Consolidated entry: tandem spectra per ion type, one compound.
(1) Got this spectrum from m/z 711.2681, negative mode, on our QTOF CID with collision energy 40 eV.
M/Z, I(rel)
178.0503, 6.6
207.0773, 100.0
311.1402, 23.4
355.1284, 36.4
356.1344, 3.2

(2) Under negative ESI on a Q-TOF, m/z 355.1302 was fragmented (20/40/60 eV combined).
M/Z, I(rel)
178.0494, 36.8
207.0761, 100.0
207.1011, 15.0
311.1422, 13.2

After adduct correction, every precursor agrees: 356.1377 from 711.2681 as [2M-H]-, 356.1375 from 355.1302 as [M-H]-.
From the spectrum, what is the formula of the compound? C19H20N2O5
Main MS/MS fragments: from the [2M-H]- precursor, 355.1284 C19H19N2O5-, 311.1402 C18H19N2O3-, 207.0773 C10H11N2O3-, 178.0503 C9H8NO3-
Enter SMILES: O=C(O)c1ccc(CNC(=O)C2CC(=O)N(CCc3ccccc3)C2)o1
Name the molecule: 5-({[5-oxo-1-(2-phenylethyl)pyrrolidin-3-yl]formamido}methyl)furan-2-carboxylic acid
